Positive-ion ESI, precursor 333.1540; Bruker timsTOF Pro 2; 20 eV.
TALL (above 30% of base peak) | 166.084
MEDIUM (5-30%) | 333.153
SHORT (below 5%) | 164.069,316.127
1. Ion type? [M+H]+
2. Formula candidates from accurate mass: C13H26F2O5S (-0.5 ppm), C14H19F3N4O2 (+2.1 ppm), C10H26FN4O3PS (+6.0 ppm), C11H23F3N4O2S (-8.0 ppm); 50 CHNOPSFCl formulas within 10 ppm
3. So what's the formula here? C14H19F3N4O2
4. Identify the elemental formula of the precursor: C14H20F3N4O2+
5. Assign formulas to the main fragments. 316.127 C14H17F3N3O2+; 166.084 C7H11F3N+; 164.069 C7H9F3N+
6. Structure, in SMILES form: COc1ncc(NC2CCN(CC(F)(F)F)CC2)cc1C(N)=O
